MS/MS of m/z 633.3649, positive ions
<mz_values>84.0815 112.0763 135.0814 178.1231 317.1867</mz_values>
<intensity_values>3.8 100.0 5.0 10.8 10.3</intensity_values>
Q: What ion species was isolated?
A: [2M+H]+
Q: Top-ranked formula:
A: C18H24N2O3
Q: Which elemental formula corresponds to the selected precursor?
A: C36H49N4O6+
Q: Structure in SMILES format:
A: COc1ccc2c(c1)N(C(=O)C1CCCC(=O)N1C)CCCC2
Q: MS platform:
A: Bruker timsTOF Pro 2
Q: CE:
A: 60 eV
Q: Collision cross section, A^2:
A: 267.0
